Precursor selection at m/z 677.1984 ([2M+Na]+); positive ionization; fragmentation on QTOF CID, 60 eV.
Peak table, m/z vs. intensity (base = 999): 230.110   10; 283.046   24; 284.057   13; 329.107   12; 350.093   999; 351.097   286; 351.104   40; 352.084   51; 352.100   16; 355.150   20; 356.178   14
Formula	C17H17N3O2S
Precursor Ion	C34H34N6NaO4S2+
Fragments	350.093 C17H17N3NaO2S+
